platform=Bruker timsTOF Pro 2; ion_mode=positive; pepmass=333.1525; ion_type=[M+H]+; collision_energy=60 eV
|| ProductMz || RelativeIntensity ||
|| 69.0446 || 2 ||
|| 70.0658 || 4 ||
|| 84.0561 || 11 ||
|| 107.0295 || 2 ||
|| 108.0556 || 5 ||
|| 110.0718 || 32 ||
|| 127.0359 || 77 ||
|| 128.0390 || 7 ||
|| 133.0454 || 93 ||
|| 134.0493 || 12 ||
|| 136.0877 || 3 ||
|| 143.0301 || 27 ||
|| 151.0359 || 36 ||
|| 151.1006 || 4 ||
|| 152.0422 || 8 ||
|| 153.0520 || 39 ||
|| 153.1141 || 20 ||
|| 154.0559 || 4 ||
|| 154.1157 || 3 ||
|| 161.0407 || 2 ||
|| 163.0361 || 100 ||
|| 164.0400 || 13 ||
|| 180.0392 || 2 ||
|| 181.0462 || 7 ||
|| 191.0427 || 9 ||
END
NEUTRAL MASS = 332.1449
PRECURSOR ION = C17H19F2N4O+
FRAGMENTS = 181.0462 C10H7F2O+; 163.0361 C10H5F2+; 153.0520 C9H7F2+; 151.0359 C9H5F2+; 133.0454 C9H6F+; 127.0359 C7H5F2+; 110.0718 C5H8N3+; 84.0561 C3H6N3+
FORMULA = C17H18F2N4O
RDBE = 10
GROUPS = amide, aniline nitrogen, benzene ring, piperazine, imidazole, aryl fluoride
SMILES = N1(c2ncc[nH]2)CCN(C(=O)C2CC2c2ccc(F)cc2F)CC1
